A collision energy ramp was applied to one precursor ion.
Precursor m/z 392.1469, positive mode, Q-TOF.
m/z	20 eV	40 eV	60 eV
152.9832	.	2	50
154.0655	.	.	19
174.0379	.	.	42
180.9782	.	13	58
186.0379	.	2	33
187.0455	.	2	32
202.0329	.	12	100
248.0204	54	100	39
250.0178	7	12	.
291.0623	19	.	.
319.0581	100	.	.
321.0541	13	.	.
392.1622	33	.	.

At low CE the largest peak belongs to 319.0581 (C15H15N2O2S2+); by high CE, 202.0329 (C11H8NOS+) is largest.
- Ionized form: [M+H]+
- List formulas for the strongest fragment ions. 319.0581 C15H15N2O2S2+; 291.0623 C14H15N2OS2+; 248.0204 C12H10NOS2+; 202.0329 C11H8NOS+; 187.0455 C11H9NS+; 186.0379 C11H8NS+; 180.9782 C8H5OS2+; 174.0379 C10H8NS+
- Composition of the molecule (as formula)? C19H25N3O2S2
- What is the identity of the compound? N-tert-butyl-2-{N-methyl-1-[2-(1H-pyrrol-1-yl)-4H,5H,7H-thieno[2,3-c]thiopyran-3-yl]formamido}acetamide
- Please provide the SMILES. CN(CC(=O)NC(C)(C)C)C(=O)c1c(-n2cccc2)sc2c1CCSC2
